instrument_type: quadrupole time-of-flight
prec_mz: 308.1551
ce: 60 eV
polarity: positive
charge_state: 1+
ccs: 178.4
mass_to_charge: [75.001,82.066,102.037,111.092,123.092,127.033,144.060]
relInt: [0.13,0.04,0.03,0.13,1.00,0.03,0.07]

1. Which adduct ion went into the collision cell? [M+H]+
2. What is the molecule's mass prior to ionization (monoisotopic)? 307.1467
3. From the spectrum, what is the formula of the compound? C14H21N5OS
4. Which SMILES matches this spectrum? Cc1nn(C)c(C)c1CCC(=O)Nc1nnc(C(C)C)s1
